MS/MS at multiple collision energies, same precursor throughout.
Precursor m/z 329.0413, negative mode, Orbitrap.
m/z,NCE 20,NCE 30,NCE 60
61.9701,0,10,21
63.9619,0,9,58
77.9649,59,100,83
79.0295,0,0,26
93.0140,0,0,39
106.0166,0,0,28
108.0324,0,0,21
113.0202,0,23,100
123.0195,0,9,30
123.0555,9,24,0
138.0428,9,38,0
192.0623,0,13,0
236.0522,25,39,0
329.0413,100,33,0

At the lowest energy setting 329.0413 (C13H11F2N2O4S-) is the base peak; at the highest, 113.0202 (C6H3F2-) is.
How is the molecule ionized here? [M-H]-. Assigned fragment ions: 236.0522 C12H8F2NO2-; 192.0623 C11H8F2N-; 138.0428 C6H6N2O2-; 123.0555 C6H7N2O-; 113.0202 C6H3F2-; 108.0324 C5H4N2O-; 93.0140 C6H2F-; 77.9649 NO2S-. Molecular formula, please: C13H12F2N2O4S. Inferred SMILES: CC1=NS(=O)(=O)N(C)C=C1C(=O)OCc1cc(F)ccc1F. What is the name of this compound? 2,5-DIFLUOROBENZYL 2,5-DIMETHYL-2H-1,2,6-THIADIAZINE-4-CARBOXYLATE 1,1-DIOXIDE.
